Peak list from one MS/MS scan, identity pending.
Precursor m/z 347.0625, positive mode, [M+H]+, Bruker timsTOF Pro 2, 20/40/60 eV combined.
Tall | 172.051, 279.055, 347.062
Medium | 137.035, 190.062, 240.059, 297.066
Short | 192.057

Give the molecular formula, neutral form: C12H12F2N4O4S
Assigned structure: CN1CCC(c2nc(-c3ccnc(OC(F)F)c3)no2)S1(=O)=O
